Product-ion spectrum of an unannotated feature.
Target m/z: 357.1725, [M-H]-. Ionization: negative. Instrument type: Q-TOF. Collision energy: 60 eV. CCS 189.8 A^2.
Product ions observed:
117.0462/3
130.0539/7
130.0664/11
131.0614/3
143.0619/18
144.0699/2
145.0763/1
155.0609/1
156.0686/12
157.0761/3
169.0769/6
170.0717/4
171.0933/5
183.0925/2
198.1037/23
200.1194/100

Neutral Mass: 358.1794
Formula: C22H22N4O
Rdbe: 14
Groups: amide; benzene ring; indole; piperidine; imidazole
Smiles: Cc1ccc2cc(C(=O)N3CCC(c4nc5ccccc5[nH]4)CC3)[nH]c2c1
